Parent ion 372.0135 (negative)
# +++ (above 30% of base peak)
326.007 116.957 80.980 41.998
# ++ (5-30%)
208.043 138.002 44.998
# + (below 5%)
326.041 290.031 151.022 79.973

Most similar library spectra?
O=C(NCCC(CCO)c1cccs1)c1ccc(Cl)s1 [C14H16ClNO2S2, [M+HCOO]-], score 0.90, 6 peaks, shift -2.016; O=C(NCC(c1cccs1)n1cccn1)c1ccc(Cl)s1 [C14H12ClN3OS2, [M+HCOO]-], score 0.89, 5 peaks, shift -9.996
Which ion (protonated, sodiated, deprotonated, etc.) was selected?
[M+HCOO]-
Elemental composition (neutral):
C14H14ClNO2S2
RDBE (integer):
8
Substructures:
amide, alcohol, thiophene, aryl chloride
SMILES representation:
N(CC1(O)CCCc2sccc21)C(=O)c1ccc(Cl)s1
Instrument:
Orbitrap ID-X, MSn scans merged into one pseudo-MS2
Energy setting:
merged NCE 15/20/40/60
